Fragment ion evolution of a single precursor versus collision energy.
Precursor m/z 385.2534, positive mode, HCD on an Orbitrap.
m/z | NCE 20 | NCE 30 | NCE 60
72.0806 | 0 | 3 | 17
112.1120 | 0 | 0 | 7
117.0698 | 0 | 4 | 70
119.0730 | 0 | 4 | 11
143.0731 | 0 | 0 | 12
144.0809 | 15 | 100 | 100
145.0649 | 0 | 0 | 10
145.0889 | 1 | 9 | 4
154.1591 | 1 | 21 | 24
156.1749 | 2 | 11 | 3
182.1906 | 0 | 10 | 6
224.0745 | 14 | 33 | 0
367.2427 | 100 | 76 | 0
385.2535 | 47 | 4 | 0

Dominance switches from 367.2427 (C20H35N2O2S+) to 144.0809 (C10H10N+) across the collision energy range.
adduct	[M+H]+
formula	C20H36N2O3S
class	Benzene and substituted derivatives / Phenylbutylamines
name	Ibutilide
smiles	OC(CCCN(CC)CCCCCCC)c1ccc(NS(C)(=O)=O)cc1
